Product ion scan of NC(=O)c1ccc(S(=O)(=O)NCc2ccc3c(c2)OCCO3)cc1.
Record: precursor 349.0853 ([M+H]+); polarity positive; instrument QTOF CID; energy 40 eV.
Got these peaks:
strong (>30%): 149.0601 [C9H9O2+] 120.0448 [C7H6NO+]
medium (5-30%): 184.0070 [C7H6NO3S+] 121.0655 [C8H9O+] 103.0183 [C7H3O+]
weak (<5%): 123.0443 [C7H7O2+] 121.0523 [C7H7NO+] 93.0697 [C7H9+] 77.0383 [C6H5+]
Collision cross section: 170.6
